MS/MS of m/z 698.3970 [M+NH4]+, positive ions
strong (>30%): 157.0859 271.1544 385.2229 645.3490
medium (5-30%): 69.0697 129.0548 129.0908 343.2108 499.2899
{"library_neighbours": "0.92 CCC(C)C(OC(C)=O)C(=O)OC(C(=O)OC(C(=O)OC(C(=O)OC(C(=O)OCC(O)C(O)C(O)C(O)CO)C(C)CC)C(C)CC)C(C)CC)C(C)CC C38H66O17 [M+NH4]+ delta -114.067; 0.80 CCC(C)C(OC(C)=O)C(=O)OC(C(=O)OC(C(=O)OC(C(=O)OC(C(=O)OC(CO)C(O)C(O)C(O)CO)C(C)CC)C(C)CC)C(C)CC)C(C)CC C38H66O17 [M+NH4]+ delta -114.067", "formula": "C32H56O15", "groups": "ester; alcohol", "smiles": "CCC(C)C(OC(C)=O)C(=O)OC(C(=O)OC(C(=O)OC(C(=O)OCC(O)C(O)C(O)C(O)CO)C(C)CC)C(C)CC)C(C)CC", "instrument": "Orbitrap ID-X", "collision_energy": "NCE 15"}
